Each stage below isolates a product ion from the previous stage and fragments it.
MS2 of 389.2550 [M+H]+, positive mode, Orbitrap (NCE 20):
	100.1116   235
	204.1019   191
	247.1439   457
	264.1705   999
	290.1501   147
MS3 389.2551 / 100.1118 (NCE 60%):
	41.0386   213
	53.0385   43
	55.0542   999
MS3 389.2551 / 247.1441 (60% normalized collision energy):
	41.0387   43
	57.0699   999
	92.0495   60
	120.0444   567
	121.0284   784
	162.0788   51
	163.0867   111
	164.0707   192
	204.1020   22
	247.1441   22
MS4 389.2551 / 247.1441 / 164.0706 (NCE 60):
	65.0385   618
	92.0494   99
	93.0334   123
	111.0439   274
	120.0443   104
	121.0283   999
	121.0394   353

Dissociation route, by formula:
C21H33N4O3+, minus C15H19N3O3 gives C6H14N+
C21H33N4O3+, minus C7H14N2O gives C14H19N2O2+
Neutral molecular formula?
C21H32N4O3
What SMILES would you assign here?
CC(C)(C)C(=O)Nc1ccc(C(=O)NCCNC(=O)NC2CCCCC2)cc1
